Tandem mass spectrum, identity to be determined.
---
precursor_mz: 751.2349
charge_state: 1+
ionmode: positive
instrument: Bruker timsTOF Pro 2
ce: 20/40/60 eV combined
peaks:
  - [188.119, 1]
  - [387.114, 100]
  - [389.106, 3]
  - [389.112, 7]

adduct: [2M+Na]+
formula: C13H24N4O4S2
smiles: Cc1nn(C)c(C)c1S(=O)(=O)N1CCN(CCS(C)(=O)=O)CC1
